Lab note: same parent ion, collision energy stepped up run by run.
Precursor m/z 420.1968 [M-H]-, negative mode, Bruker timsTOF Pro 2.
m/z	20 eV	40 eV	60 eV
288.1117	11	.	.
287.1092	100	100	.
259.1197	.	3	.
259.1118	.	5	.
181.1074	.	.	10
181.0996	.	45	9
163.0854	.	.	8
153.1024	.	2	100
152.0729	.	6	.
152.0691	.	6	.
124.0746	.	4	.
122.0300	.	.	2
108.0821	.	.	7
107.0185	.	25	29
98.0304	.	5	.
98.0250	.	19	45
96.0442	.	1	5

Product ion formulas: 181.0996 C9H13N2O2-; 153.1024 C8H13N2O-; 107.0185 C3H7O2S-; 98.0250 C4H4NO2-
Molecular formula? C21H31N3O4S
Compound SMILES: CCCS(=O)(=O)N1CCC(NC(=O)C2CC(=O)N(c3ccccc3CC)C2)CC1
